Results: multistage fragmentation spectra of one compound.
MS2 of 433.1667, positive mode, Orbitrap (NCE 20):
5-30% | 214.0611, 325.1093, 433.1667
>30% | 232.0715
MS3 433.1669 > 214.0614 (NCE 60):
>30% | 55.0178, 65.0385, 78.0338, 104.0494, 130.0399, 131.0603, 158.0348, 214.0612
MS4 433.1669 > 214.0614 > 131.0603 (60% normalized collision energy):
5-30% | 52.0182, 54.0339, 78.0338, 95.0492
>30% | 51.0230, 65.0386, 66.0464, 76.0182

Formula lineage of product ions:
C24H22FN4O3+ -(C13H14FNO)-> C11H8N3O2+
- Identify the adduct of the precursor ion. [M+H]+
- Give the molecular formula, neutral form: C24H21FN4O3
- What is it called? N-(4-FLUOROPHENYL)-9-(4-METHOXYPHENYL)-8-OXO-4H,5H,6H,7H,8H,9H-PYRAZOLO[3,2-B]QUINAZOLINE-3-CARBOXAMIDE
- Connectivity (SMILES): COc1ccc(C2C3=C(CCCC3=O)Nc3c(C(=O)Nc4ccc(F)cc4)cnn32)cc1
